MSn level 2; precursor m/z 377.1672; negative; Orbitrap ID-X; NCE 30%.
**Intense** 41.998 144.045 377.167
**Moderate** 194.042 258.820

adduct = [M-H]-
formula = C20H24F2N2O3
fragments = 194.042 C10H6F2NO-; 144.045 C9H6NO-; 41.998 CNO-
diagnostic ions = 41.998 = cyanate
class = Quinoline carboxamides
groups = amide; alcohol; benzene ring; pyridine
name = HPGDS inhibitor 2
smiles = CC(C)(O)C1CCC(NC(=O)c2cnc3cc(OC(F)F)ccc3c2)CC1
